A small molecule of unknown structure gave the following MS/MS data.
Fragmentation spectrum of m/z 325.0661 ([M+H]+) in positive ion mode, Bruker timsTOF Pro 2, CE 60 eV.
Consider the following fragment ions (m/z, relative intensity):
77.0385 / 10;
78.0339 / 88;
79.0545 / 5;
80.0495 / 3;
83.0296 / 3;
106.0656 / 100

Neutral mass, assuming [M+H]+: 325.0661 - 1.0073 = 324.0588 Da.
The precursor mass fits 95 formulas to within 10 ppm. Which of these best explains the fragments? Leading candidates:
C15H9FN6S -1.6 ppm, 100%
C12H7F3N6O2 +1.7 ppm, 100%
C9H8F4N6O3 -1.8 ppm, 100%
C16H15Cl2FN2 -2.5 ppm, 100%
C14H13FN2O4S +2.5 ppm, 100%
C14H13FN2O4S and C15H9FN6S tie on the fragments. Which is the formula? C14H13FN2O4S (+2.5 ppm, RDBE 9).
Product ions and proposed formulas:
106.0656 C7H8N+, loss of C7H6FNO4S
79.0545 C6H7+, loss of C8H7FN2O4S
78.0339 C5H4N+, loss of C9H10FNO4S
77.0385 C6H5+, loss of C8H9FN2O4S; phenyl
Substructure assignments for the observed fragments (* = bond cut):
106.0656 *C(C)c1ccccn1
78.0339 *c1ccccn1
So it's CC(NS(=O)(=O)c1ccc(F)c(C(=O)O)c1)c1ccccn1, which fits C14H13FN2O4S.
The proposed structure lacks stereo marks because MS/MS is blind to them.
